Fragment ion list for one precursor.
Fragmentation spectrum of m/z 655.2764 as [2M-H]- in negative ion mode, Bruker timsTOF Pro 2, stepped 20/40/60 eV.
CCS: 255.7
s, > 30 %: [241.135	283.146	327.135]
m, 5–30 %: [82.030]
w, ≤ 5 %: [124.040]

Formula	C18H20N2O4
Smiles	Cc1cc(CC(=O)N2CCC(C(=O)O)(c3ccccc3)CC2)no1
